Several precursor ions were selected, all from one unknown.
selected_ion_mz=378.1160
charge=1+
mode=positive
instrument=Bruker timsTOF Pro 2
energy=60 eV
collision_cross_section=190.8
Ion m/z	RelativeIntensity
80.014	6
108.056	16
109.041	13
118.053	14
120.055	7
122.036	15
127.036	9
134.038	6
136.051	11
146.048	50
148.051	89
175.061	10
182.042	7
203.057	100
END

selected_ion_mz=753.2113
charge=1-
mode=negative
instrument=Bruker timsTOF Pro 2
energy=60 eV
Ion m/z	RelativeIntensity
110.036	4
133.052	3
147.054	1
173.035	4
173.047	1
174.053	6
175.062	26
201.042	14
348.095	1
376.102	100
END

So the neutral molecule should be 377.1087 from 378.1160 as [M+H]+, 377.1093 from 753.2113 as [2M-H]-.
{"formula": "C17H14F3N5O2", "fragments": "from the [M+H]+ precursor, 203.057 C9H7N4O2+; 175.061 C8H7N4O+; 134.038 C8H5FN+; 108.056 C5H6N3+", "smiles": "Cc1ccc(NC(=O)c2cnn(-c3ccc(=O)[nH]n3)c2C)cc1C(F)(F)F", "name": "5-methyl-N-[4-methyl-3-(trifluoromethyl)phenyl]-1-(6-oxo-1,6-dihydropyridazin-3-yl)-1H-pyrazole-4-carboxamide"}
